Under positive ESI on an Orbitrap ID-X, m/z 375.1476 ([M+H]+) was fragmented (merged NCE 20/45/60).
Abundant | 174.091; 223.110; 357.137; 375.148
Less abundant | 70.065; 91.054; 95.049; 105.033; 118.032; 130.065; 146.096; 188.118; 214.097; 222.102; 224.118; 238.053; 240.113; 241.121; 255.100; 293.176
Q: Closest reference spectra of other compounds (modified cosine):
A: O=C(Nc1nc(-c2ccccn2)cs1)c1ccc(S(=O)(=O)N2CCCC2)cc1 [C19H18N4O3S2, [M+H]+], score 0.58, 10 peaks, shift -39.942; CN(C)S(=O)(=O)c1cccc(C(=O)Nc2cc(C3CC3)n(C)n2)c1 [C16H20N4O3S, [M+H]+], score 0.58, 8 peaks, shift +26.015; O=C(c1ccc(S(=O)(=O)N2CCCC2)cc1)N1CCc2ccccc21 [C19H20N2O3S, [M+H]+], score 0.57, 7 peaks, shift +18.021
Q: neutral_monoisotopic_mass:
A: 374.1413
Q: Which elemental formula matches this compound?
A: C18H22N4O3S
Q: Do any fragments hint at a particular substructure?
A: 105.033 = benzoyl, 70.065 = pyrrolinium (proline/pyrrolidine immonium)
Q: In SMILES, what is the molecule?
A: Cc1c(NC(=O)c2ccc(S(=O)(=O)N3CCCC3)cc2)n[nH]c1C1CC1
